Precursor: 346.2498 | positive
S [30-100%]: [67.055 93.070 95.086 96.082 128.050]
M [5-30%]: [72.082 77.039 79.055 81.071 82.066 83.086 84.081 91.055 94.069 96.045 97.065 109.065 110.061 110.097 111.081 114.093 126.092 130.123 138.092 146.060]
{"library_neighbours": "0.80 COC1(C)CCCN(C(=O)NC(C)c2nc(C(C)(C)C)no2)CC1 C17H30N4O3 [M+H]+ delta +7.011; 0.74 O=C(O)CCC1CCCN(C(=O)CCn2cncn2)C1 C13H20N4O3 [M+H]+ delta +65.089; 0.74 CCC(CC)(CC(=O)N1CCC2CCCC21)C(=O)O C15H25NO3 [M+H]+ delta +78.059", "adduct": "[M+H]+", "candidate_formulas": "C20H31N3O2 (+2.6 ppm), C10H29F2N9O2 (+3.8 ppm), C17H35N3O2S (-7.2 ppm); 14 CHNOPSFCl formulas within 10 ppm", "formula": "C20H31N3O2", "diagnostic_ions": "91.055 = benzyl/tropylium; 77.039 = phenyl", "smiles": "O=C(NCC(c1ccccc1)N1CCCC1)N1CCC(CCO)CC1", "instrument": "Bruker timsTOF Pro 2", "collision_energy": "60 eV", "ccs": "190.9"}
